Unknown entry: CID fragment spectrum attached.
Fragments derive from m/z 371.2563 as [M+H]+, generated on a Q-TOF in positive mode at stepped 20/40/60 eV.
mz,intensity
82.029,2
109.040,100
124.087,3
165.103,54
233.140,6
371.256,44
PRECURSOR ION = C20H31N6O+
FORMULA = C20H30N6O
GROUPS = amide; aniline nitrogen; piperidine; pyrazole
SMILES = c1cc(N(C)C2CCN(C(=O)c3cnn(C(C)CC)c3C)CC2)nnc1C
